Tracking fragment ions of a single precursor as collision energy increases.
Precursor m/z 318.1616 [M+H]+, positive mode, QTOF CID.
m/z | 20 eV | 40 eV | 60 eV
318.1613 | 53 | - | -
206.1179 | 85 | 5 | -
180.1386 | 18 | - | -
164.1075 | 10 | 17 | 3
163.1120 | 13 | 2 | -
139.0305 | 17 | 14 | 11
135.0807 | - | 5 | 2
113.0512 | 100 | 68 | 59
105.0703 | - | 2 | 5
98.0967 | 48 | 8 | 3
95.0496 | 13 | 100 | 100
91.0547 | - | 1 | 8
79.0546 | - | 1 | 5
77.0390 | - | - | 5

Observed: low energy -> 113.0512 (C5H6FN2+) base peak; high energy -> 95.0496 (C6H7O+) base peak.
{"formula": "C17H20FN3O2", "smiles": "C(=O)(Nc1ccncc1F)N1CCC(C)CC1c1ccc(C)o1", "name": "N-(3-fluoropyridin-4-yl)-4-methyl-2-(5-methylfuran-2-yl)piperidine-1-carboxamide"}
